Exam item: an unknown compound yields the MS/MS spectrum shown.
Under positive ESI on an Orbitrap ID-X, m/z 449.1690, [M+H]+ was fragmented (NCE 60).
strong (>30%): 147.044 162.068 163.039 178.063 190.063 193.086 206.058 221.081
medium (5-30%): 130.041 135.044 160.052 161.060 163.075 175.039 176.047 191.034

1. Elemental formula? C23H23F3N2O4
2. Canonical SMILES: COc1cc(C=CC(=O)NCCn2c(C(F)(F)F)cc3ccccc32)cc(OC)c1OC
3. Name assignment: TG6-10-1
